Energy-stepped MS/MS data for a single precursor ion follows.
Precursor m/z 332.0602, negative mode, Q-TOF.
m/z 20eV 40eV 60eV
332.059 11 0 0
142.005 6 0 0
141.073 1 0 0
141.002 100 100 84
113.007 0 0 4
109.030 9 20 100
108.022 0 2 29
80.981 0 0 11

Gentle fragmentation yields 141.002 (C6H5O2S-) as the main ion, while stronger fragmentation makes 109.030 (C6H5O2-) the main ion.
ADDUCT: [M-H]-
FRAGMENTS: 141.002 C6H5O2S-; 109.030 C6H5O2-; 108.022 C6H4O2-; 80.981 C4HS-
FORMULA: C16H15NO5S
NAME: methyl 5-{[(2,3-dihydro-1,4-benzodioxin-2-yl)methyl]carbamoyl}thiophene-2-carboxylate
SMILES: COC(=O)c1ccc(C(=O)NCC2COc3ccccc3O2)s1
